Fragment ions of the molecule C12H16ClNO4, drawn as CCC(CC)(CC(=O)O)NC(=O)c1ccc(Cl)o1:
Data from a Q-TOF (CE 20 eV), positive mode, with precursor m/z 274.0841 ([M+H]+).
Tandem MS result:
+++, 30-100% | 146.0014
++, 5-30% | 256.0737 214.0635 128.9741 111.0811 83.0859
CCS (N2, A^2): 157.4
